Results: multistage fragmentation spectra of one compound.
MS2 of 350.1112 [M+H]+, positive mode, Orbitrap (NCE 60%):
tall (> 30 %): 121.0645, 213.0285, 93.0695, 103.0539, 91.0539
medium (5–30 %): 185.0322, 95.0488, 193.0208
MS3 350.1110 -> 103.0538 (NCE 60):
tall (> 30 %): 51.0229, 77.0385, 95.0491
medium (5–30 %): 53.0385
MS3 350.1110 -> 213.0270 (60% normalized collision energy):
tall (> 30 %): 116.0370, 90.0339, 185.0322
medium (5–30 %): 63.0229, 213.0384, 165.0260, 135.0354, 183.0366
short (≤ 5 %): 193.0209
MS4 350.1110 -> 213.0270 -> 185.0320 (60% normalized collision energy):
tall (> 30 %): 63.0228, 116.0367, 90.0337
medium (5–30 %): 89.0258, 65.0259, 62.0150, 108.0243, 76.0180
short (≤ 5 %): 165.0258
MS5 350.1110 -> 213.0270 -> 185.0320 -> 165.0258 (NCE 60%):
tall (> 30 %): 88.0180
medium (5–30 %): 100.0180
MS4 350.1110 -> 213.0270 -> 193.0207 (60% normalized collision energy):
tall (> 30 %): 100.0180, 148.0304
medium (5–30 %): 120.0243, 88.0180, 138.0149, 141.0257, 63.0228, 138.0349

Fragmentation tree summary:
C17H15F3N3O2+ -(C9H8F3N3O2)-> C8H7+
C17H15F3N3O2+ -(C8H11NO)-> C9H4F3N2O+ -(CO)-> C8H4F3N2+ -(FH)-> C8H3F2N2+
C17H15F3N3O2+ -(C8H11NO)-> C9H4F3N2O+ -(FH)-> C9H3F2N2O+
Formula: C17H14F3N3O2
Smiles: O=C(NCCc1ccc(O)cc1)c1ccc2nc(C(F)(F)F)[nH]c2c1
